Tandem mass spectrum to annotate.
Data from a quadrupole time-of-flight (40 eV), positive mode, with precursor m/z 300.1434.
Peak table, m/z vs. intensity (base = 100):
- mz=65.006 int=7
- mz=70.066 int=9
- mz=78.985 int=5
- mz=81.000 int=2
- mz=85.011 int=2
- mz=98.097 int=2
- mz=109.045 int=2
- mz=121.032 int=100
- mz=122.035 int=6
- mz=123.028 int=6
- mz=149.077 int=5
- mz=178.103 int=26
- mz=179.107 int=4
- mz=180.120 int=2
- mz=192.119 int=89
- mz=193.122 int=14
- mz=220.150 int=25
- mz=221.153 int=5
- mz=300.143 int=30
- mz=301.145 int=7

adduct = [M+H]+
neutral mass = 299.1355
precursor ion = C15H23FNO2S+
formula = C15H22FNO2S
groups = sulfone, tertiary amine, benzene ring, piperidine, aryl fluoride
smiles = CS(=O)(=O)CCCN1CCC(c2ccc(F)cc2)CC1
